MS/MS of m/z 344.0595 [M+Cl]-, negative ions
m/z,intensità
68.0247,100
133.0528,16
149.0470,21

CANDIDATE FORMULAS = C13H21Cl2NO3 (+0.8 ppm), C12H15N5O3S (+1.7 ppm), C15H11F4N3 (+3.8 ppm), C8H19F3N3O2PS (+4.3 ppm); 25 CHNOPSFCl formulas within 5 ppm
FORMULA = C12H15N5O3S
PRECURSOR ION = C12H15ClN5O3S-
FRAGMENTS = 68.0247 C2H2N3-
RDBE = 8
SMILES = CC(=O)Nc1ccc(S(=O)(=O)NCCn2cncn2)cc1
INSTRUMENT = Orbitrap ID-X
COLLISION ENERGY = NCE 60
